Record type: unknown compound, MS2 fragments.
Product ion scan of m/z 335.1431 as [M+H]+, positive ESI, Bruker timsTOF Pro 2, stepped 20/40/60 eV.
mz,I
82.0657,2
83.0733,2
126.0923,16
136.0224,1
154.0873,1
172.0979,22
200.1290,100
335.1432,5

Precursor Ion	C17H23N2O3S+
Fragments	200.1290 C10H18NO3+; 172.0979 C8H14NO3+; 126.0923 C7H12NO+
Formula	C17H22N2O3S
Groups	ester; alcohol; tertiary amine; benzene ring; pyrrolidine; thiazole
Smiles	CCOC(=O)C(C)(O)CN1CCCC1c1nc2ccccc2s1
